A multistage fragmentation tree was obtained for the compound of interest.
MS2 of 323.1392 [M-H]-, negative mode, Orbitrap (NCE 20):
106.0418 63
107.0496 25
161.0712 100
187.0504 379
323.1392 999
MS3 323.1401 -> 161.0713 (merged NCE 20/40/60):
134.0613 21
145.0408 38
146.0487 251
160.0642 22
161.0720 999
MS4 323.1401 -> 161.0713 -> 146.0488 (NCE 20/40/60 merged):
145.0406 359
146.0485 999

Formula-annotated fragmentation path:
C19H19N2O3- -(C10H10O2)-> C9H9N2O- -(CH3)-> C8H6N2O-
Identify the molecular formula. C19H20N2O3
Structure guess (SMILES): C1(=O)Cc2cc(NC(=O)Cc3ccc(OCC)cc3)ccc2N1C
